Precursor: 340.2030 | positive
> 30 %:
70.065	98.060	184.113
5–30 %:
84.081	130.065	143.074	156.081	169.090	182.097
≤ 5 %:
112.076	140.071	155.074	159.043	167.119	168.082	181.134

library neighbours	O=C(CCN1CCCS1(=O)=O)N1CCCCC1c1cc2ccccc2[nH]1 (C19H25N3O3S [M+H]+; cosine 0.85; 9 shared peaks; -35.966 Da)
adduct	[M+H]+
formula	C20H25N3O2
diagnostic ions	84.081 = tetrahydropyridinium (piperidine type); 70.065 = pyrrolinium (proline/pyrrolidine immonium)
smiles	CC(=O)N1CCC(C(=O)N2CCCCC2c2cc3ccccc3[nH]2)C1
name	1-{3-[2-(1H-indol-2-yl)piperidine-1-carbonyl]pyrrolidin-1-yl}ethan-1-one
instrument	Bruker timsTOF Pro 2
collision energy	40 eV
ccs	177.4
